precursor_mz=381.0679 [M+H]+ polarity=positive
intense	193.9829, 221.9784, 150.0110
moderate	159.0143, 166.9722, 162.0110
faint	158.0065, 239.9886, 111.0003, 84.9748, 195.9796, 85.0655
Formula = C17H17ClN2O4S
Smiles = O=C(O)CN(C(=O)c1csc(-c2ccc(Cl)cc2)n1)C1CCOCC1
Name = 2-{1-[2-(4-chlorophenyl)-1,3-thiazol-4-yl]-N-(oxan-4-yl)formamido}acetic acid
Instrument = Bruker timsTOF Pro 2
Collision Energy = 60 eV
Ccs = 188.9
